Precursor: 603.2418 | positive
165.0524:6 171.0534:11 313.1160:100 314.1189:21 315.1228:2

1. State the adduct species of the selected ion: [2M+Na]+
2. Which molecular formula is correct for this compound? C15H18N2O4
3. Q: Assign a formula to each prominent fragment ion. 313.1160 C15H18N2NaO4+; 171.0534 C8H8N2NaO+; 165.0524 C7H10NaO3+
4. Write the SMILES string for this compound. O(C)c1ccc(C#N)cc1NC(=O)CC(C)(C)CC(=O)O
5. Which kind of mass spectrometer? Bruker timsTOF Pro 2
6. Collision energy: 40 eV
7. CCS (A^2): 246.3
